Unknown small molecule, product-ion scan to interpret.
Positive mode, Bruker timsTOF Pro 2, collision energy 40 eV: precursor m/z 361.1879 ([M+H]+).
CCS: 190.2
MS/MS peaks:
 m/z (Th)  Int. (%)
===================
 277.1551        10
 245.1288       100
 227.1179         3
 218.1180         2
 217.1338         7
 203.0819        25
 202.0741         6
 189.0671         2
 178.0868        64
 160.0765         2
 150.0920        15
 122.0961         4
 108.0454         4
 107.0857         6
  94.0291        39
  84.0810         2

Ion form [M+H]+; neutral M computed as 361.1879 - 1.0073 = 360.1806.
Candidates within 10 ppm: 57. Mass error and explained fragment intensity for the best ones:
C11H24N10O2S +0.5 ppm, 100%
C18H24N4O4 +2.4 ppm, 100%
C16H21FN8O -4.5 ppm, 99%
C18H25ClN6 -6.4 ppm, 97%
Parsimony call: C18H24N4O4 (+2.4 ppm, RDBE 9) beats C11H24N10O2S, which covers the fragments equally but needs more heteroatom kinds.
Can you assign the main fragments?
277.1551 C15H21N2O3+, loss of C3H4N2O
245.1288 C14H17N2O2+, loss of C4H8N2O2
217.1338 C13H17N2O+, loss of C5H8N2O3
203.0819 C11H11N2O2+, loss of C7H14N2O2
202.0741 C11H10N2O2+, loss of C7H15N2O2
178.0868 C10H12NO2+, loss of C8H13N3O2
150.0920 C9H12NO+, loss of C9H13N3O3
108.0454 C6H6NO+, loss of C12H19N3O3
94.0291 C5H4NO+, loss of C13H21N3O3
These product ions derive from Cc1nnc(C2CC(OC)CN2C(=O)c2cc(O)nc(CC(C)C)c2)o1, molecular formula C18H24N4O4.
